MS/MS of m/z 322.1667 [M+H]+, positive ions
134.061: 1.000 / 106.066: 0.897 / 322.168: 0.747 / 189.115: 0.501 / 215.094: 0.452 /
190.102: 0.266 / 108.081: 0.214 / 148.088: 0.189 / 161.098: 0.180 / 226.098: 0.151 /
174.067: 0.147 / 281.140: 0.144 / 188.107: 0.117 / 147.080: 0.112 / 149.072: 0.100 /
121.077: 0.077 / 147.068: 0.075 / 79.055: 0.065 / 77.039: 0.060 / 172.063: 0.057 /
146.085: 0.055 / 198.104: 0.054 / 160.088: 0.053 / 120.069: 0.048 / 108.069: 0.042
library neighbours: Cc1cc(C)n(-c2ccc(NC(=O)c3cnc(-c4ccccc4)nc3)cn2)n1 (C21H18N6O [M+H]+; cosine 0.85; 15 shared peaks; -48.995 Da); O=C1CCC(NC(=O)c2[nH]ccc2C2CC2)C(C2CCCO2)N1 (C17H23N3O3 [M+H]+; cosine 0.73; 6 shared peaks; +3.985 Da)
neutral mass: 321.1590
formula: C18H19N5O
fragments: 215.094 C11H11N4O+, 189.115 C10H13N4+, 134.061 C8H8NO+, 108.081 C7H10N+, 106.066 C7H8N+
smiles: Cc1ccc(C(=O)Nc2ccc(-n3nc(C)cc3C)nc2)c(C)n1
instrument: Bruker timsTOF Pro 2
collision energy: 40 eV
ccs: 186.4
